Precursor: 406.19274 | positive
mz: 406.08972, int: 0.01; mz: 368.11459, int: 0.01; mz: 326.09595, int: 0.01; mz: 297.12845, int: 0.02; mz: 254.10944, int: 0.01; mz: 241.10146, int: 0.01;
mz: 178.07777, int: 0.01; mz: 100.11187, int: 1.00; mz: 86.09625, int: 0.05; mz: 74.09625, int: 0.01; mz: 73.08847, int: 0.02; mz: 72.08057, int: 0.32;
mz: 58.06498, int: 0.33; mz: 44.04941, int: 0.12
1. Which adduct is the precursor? [M+H]+
2. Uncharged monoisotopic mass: 405.1859
3. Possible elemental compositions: C15H26F2N7O2P (+0.2 ppm), C26H28ClNO (-1.2 ppm), C11H23F4N9O3 (-1.3 ppm), C16H28F5N3OS (-4.6 ppm), C15H31Cl2F2N5O (-4.7 ppm); 56 CHNOPSFCl formulas within 5 ppm
4. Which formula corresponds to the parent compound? C26H28ClNO
5. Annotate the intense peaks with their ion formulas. 100.11187 C6H14N+; 72.08057 C4H10N+; 58.06498 C3H8N+
6. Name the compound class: Phenylpropanoids and polyketides > Stilbenes
7. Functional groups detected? tertiary amine, benzene ring
8. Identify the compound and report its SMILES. CCN(CC)CCOc1ccc(C(=C(Cl)c2ccccc2)c2ccccc2)cc1
9. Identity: Enclomiphene
10. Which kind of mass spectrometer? Orbitrap ID-X
11. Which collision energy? 45% (normalized)
